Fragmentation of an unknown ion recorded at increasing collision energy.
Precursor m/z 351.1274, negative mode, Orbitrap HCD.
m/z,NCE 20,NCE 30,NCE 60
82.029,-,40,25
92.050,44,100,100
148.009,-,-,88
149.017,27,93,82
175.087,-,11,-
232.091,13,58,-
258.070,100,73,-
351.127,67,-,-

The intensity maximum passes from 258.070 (C13H12N3OS-) at low energy to 92.050 (C6H6N-) at high energy.
Adduct: [M-H]-
Deduce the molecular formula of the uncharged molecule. C19H20N4OS
Which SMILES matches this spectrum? O=C(CN1CCN(c2nc3ccccc3s2)CC1)Nc1ccccc1
